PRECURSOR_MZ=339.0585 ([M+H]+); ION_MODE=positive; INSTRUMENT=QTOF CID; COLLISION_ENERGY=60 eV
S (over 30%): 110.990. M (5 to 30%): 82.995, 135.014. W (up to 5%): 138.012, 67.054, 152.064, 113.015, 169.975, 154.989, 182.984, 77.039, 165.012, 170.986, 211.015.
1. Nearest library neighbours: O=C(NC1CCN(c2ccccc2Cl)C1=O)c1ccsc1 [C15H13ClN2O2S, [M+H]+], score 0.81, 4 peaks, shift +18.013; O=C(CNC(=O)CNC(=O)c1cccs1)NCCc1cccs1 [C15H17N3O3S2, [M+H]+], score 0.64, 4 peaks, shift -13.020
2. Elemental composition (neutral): C13H14N4O3S2
3. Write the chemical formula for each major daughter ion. 110.990 C5H3OS+, 82.995 C4H3S+, 67.054 C5H7+
4. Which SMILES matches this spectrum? N#CC1CCC(S(=O)(=O)NCc2noc(-c3cccs3)n2)C1
